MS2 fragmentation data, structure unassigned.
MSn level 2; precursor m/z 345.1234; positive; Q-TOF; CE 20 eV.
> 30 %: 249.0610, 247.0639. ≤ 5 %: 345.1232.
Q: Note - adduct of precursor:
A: [M+H]+
Q: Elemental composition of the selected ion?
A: C16H18ClN6O+
Q: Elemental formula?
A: C16H17ClN6O
Q: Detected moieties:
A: amide; benzene ring; pyrazole; aryl chloride
Q: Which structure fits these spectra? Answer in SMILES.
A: CC(C)c1c(C(=O)NCc2nnc[nH]2)cnn1-c1ccccc1Cl
